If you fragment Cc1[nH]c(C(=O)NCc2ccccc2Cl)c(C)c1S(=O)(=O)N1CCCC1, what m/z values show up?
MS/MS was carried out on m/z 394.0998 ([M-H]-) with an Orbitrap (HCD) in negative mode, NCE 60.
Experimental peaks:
- abundant [over 30%]: 135.055 [C7H7N2O-] / 259.062 [C14H12ClN2O-] / 260.070
- less abundant [5 to 30%]: 41.998 [CNO-] / 63.962 [O2S-] / 109.052 / 157.019 / 276.065
